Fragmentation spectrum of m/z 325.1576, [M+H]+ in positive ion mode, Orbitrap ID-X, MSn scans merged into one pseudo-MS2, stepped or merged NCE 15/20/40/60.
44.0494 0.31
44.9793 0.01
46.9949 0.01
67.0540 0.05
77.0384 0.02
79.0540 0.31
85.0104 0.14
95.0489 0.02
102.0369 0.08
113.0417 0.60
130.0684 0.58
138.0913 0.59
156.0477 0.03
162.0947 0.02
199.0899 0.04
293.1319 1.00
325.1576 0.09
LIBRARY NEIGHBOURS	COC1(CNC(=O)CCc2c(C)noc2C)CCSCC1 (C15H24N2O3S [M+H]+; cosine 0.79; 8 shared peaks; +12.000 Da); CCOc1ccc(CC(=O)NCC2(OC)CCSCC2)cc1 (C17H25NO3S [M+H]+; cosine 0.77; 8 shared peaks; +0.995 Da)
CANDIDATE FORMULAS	C16H24N2O3S (-1.4 ppm), C10H25N6O2PS (+1.8 ppm), C16H21F5O (-2.9 ppm), C17H25O4P (+3.9 ppm), C16H22ClFN4 (-4.3 ppm); 20 CHNOPSFCl formulas within 5 ppm
FORMULA	C16H24N2O3S
FRAGMENTS	293.1319 C15H21N2O2S+, 138.0913 C8H12NO+, 130.0684 C6H12NS+, 113.0417 C6H9S+, 44.0494 C2H6N+
NEUTRAL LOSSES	CH4O (methanol) to 293.1319
GROUPS	methoxy; urea; thioether; benzene ring
SMILES	COC1(CNC(=O)NCCOc2ccccc2)CCSCC1
